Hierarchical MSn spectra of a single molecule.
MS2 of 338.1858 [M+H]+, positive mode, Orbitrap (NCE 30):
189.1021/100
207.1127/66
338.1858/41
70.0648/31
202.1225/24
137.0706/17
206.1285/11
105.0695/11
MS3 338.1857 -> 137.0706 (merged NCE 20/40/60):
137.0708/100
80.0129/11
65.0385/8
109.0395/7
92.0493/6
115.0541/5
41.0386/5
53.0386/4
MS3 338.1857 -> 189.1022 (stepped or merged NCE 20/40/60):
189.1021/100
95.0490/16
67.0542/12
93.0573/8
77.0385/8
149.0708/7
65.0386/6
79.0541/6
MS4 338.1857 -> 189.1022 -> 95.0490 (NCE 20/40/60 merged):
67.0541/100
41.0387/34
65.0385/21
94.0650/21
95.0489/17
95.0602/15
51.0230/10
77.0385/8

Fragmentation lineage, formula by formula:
C20H24N3O2+ -(C13H15NO)-> C7H9N2O+
C20H24N3O2+ -(C9H11NO)-> C11H13N2O+ -(C5H6N2)-> C6H7O+
Question: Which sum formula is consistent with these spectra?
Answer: C20H23N3O2
Question: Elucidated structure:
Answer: c1(=O)ccc(C2CC2)nn1CC1CN(C(=O)Cc2ccccc2C)C1
